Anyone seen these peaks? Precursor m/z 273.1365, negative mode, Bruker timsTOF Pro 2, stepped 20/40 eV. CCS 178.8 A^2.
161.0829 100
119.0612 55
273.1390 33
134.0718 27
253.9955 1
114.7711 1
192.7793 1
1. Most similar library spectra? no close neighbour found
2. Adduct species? [M-H]-
3. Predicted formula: C14H18N4O2
4. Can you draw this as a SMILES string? Cc1[nH]c2ncnc(NC(=O)C3CCCOC3)c2c1C
